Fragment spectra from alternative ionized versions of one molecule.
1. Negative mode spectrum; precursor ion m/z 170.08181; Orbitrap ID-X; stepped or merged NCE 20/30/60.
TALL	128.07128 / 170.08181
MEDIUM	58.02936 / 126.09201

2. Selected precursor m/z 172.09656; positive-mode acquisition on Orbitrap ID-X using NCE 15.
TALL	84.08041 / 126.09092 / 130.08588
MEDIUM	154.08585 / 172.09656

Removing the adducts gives 171.0891 from 170.08181 as [M-H]-, 171.0893 from 172.09656 as [M+H]+.
Determine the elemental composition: C8H13NO3
Label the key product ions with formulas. from the [M-H]- precursor, 128.07128 C6H10NO2-; 126.09201 C7H12NO-; 58.02936 C2H4NO-
Structure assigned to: 1-acetamidocyclopentane-1-carboxylic acid
Molecular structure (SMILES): CC(=O)NC1(C(=O)O)CCCC1
